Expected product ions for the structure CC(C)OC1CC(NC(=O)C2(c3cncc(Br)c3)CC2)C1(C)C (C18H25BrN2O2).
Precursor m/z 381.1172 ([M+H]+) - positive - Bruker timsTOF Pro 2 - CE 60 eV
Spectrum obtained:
above 30% of base peak: 117.0576 | 5-30%: 90.0462, 116.0500, 181.9600, 195.9761, 223.9712
CCS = 197.1
